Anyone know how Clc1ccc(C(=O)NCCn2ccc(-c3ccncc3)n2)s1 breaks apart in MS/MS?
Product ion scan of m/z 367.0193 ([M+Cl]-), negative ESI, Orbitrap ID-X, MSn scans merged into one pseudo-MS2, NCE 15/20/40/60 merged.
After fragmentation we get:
116.957 100 | 144.056 95 | 331.042 68 | 80.980 45 | 213.078 32 | 367.018 17 | 114.941 7 | 41.998 5
